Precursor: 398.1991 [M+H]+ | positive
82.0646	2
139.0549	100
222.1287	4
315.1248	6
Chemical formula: C21H24FN5O2. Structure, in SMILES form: n1cc(-c2cnc(OC3CCN(Cc4ccc(OC)c(F)c4)CC3)nc2)cn1C. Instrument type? Orbitrap ID-X. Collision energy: 30% (normalized).
